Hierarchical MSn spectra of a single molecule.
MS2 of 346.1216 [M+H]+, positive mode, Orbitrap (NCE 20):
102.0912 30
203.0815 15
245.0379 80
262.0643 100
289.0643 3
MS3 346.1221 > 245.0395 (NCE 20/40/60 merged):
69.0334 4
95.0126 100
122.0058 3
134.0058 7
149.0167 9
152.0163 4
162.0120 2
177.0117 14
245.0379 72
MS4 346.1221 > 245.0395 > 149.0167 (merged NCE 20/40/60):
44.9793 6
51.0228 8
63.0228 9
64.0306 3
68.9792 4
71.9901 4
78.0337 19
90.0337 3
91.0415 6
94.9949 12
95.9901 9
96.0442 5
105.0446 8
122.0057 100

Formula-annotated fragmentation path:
C17H20N3O3S+ -(C5H11NO)-> C12H9N2O2S+ -(C5H4O2)-> C7H5N2S+
Which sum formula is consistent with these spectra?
C17H19N3O3S
Best-matching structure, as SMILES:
S=C(NC(=O)CCCC)Nc1cccc(NC(=O)c2ccco2)c1
Title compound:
N-(3-{[(pentanoylamino)carbothioyl]amino}phenyl)-2-furamide
